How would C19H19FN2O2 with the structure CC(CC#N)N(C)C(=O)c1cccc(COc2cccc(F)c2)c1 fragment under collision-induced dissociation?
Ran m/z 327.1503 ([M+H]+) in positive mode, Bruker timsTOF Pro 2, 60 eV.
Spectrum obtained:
strong, 30-100% at m/z 90.0470, 118.0422.
medium, 5-30% at m/z 89.0390, 103.0551, 116.0504, 117.0577, 131.0737.
weak, 0-5% at m/z 77.0390, 153.0699, 183.0615.
Collision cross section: 176.7
